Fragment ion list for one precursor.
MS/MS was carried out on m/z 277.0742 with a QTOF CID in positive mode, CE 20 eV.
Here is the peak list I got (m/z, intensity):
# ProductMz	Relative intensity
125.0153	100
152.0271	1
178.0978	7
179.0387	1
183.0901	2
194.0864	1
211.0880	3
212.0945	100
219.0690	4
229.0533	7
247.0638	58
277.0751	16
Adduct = [M+H-CH3OH]+
Neutral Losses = CH2O (formaldehyde) to 247.0638
Formula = C15H17ClN2O3
Smiles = COC1(c2nc(Cc3ccccc3Cl)no2)CCOCC1
Name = 3-[(2-chlorophenyl)methyl]-5-(4-methoxyoxan-4-yl)-1,2,4-oxadiazole
